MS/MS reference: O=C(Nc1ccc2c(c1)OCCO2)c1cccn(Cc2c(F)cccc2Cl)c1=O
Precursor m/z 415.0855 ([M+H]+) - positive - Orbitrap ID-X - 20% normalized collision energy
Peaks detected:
abundant [above 30% of base peak]:
282.0327, 415.0853 [C21H17ClFN2O4+]
less abundant [5-30%]:
264.0222 [C13H8ClFNO2+], 397.0747 [C21H15ClFN2O3+]
